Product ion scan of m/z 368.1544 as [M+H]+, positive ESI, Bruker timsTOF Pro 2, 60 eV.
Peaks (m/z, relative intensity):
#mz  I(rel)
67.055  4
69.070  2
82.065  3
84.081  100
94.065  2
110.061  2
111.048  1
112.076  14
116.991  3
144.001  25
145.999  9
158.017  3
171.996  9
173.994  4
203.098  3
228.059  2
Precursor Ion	C18H24ClFN3O2+
Fragments	144.001 C6H4ClFN+; 112.076 C6H10NO+; 84.081 C5H10N+
Formula	C18H23ClFN3O2
Groups	amide, urea, benzene ring, piperidine, aryl fluoride, aryl chloride
Smiles	C(=O)(NC1CCCC1)N1CCCC(C(=O)Nc2ccc(F)c(Cl)c2)C1
